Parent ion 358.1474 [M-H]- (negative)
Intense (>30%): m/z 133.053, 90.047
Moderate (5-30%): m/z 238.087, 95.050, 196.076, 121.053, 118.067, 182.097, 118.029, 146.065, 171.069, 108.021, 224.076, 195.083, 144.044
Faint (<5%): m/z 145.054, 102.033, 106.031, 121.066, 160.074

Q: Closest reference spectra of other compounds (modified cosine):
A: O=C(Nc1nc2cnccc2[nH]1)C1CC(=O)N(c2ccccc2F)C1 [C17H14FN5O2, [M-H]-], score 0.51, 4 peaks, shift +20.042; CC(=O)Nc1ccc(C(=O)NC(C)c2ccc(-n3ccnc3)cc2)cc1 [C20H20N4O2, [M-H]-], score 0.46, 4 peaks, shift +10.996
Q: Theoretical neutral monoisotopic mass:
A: 359.1555
Q: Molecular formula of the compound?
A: C20H25NO3S
Q: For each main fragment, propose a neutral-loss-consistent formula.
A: 238.087 C15H12NO2-; 196.076 C13H10NO-; 182.097 C13H12N-; 133.053 C8H7NO-; 121.053 C7H7NO-; 118.067 C8H8N-; 95.050 C6H7O-; 90.047 C7H6-
Q: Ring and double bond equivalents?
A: 9
Q: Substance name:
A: 3-(methanesulfinylmethyl)-N-(2,6,6-trimethyl-4,5,6,7-tetrahydro-1-benzofuran-4-yl)benzamide
Q: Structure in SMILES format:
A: Cc1cc2c(o1)CC(C)(C)CC2NC(=O)c1cccc(CS(C)=O)c1
Q: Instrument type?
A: Bruker timsTOF Pro 2
Q: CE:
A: 60 eV
Q: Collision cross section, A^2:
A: 197.8
